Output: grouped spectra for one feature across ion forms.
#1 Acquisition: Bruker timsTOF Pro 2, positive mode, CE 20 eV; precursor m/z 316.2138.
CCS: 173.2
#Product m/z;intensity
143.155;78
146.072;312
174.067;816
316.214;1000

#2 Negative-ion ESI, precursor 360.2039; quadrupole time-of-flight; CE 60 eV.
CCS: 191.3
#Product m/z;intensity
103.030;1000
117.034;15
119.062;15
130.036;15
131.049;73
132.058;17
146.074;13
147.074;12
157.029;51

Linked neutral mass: 315.2065 from 316.2138 as [M+H]+, 315.2057 from 360.2039 as [M+HCOO]-
Formula: C17H25N5O
Fragments: from the [M+HCOO]- precursor, 103.030 C6H3N2-
Smiles: C1C(CNC(=O)CN(C)c2ccc(C#N)cn2)CCCN1CC
